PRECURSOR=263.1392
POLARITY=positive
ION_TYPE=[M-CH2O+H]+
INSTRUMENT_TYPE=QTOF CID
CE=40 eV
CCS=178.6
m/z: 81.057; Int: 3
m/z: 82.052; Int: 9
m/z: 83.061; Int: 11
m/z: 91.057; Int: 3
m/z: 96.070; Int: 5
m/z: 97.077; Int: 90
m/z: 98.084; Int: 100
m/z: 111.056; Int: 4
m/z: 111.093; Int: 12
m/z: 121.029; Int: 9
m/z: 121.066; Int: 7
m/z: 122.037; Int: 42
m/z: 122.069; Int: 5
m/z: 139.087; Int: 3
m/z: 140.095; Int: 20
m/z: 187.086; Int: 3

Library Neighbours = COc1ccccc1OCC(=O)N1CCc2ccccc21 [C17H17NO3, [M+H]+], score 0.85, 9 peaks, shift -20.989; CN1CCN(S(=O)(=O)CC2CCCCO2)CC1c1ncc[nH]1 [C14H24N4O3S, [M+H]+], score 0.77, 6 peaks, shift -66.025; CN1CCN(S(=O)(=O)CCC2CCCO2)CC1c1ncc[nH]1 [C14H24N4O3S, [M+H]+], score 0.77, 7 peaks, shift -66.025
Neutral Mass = 292.1423
Candidate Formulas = C15H20N2O4 (+0.6 ppm), C13H25O5P (-5.0 ppm), C15H20F4O (-8.7 ppm); 23 CHNOPSFCl formulas within 10 ppm
Formula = C15H20N2O4
Name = 5-{2-[cyclobutyl(methyl)amino]acetyl}-4H,5H,6H,7H-furo[3,2-c]pyridine-4-carboxylic acid
Smiles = CN(CC(=O)N1CCc2occc2C1C(=O)O)C1CCC1
